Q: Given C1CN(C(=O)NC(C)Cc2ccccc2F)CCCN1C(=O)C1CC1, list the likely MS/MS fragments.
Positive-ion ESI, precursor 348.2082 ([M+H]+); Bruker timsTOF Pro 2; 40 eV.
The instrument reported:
- >30%: 101.108 [C5H13N2+] 126.092 [C7H12NO+] 127.088 [C6H11N2O+] 169.134 [C9H17N2O+]
- 5-30%: 69.034 [C4H5O+] 98.060 [C5H8NO+] 109.045 [C7H6F+]
- <5%: 195.113 [C10H15N2O2+]
CCS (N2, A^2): 174.0
